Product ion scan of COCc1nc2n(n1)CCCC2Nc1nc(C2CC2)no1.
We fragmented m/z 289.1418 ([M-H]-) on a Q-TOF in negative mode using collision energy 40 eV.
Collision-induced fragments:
80.025   19 <C3H2N3->; 82.040   3 <C3H4N3->; 106.041   12 <C5H4N3->; 108.057   3 <C5H6N3->; 112.052   86 <C4H6N3O->; 123.044   2; 124.052   28 <C5H6N3O->; 137.048   3 <C5H5N4O->; 138.068   100 <C6H8N3O->; 164.083   13 <C8H10N3O->; 166.099   7 <C8H12N3O->; 206.105   8; 289.141   2 <C13H17N6O2->
